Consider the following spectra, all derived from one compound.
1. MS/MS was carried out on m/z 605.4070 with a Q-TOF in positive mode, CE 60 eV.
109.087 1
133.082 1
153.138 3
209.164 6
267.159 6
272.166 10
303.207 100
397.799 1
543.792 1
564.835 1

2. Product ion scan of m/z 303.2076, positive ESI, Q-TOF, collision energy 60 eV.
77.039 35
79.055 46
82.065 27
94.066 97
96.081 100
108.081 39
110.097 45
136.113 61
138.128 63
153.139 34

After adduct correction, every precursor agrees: 302.1999 from 605.4070 as [2M+H]+, 302.2003 from 303.2076 as [M+H]+.
Q: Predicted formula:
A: C18H26N2O2
Q: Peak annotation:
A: from the [2M+H]+ precursor, 303.207 C18H27N2O2+; 272.166 C17H22NO2+; 209.164 C12H21N2O+; 153.138 C9H17N2+
Q: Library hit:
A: N-{9-methyl-9-azabicyclo[3.3.1]nonan-3-yl}-2-phenoxypropanamide
Q: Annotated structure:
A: CC(Oc1ccccc1)C(=O)NC1CC2CCCC(C1)N2C
